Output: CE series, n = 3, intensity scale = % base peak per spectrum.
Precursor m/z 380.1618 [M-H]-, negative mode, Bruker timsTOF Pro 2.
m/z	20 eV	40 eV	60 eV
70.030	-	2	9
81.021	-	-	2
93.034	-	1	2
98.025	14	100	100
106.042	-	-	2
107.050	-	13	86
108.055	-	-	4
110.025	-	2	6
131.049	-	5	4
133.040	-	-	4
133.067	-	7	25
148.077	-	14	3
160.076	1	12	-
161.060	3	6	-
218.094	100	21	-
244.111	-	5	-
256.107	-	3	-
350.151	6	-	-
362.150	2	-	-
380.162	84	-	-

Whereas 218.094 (C11H12N3O2-) is the most intense fragment under gentle conditions, 98.025 (C4H4NO2-) prevails under harsh ones.
FRAGMENTS	218.094 C11H12N3O2-, 160.076 C10H10NO-, 148.077 C9H10NO-, 133.067 C9H9O-, 107.050 C7H7O-, 98.025 C4H4NO2-
FORMULA	C21H23N3O4
SMILES	O=C1CC(C(=O)NC2(CO)COc3ccccc3C2)CN1Cc1ccccn1
NAME	N-[3-(hydroxymethyl)-3,4-dihydro-2H-1-benzopyran-3-yl]-5-oxo-1-[(pyridin-2-yl)methyl]pyrrolidine-3-carboxamide
